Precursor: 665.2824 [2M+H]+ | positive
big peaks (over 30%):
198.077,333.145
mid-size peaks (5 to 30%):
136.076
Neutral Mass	332.1372
Formula	C17H20N2O5
Smiles	COc1ccc(N2CC(C(=O)N3CCCC3C(=O)O)CC2=O)cc1
Name	(2R)-1-[1-(4-methoxyphenyl)-5-oxopyrrolidine-3-carbonyl]pyrrolidine-2-carboxylic acid
Instrument	Bruker timsTOF Pro 2
Collision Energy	40 eV
Ccs	246.6
